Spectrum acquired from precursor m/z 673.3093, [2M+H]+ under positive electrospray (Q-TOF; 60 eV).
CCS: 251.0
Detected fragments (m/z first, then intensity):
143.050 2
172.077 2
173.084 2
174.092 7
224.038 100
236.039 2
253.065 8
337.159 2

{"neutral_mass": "336.1508", "formula": "C17H24N2O3S", "precursor_ion": "C34H49N4O6S2+", "fragments": "224.038 C10H10NO3S+; 174.092 C11H12NO+", "groups": "amide; sulfonamide; benzene ring", "smiles": "CC1(C)CN(C(=O)c2cc3c(c(S(N)(=O)=O)c2)CCC3)C1(C)C"}
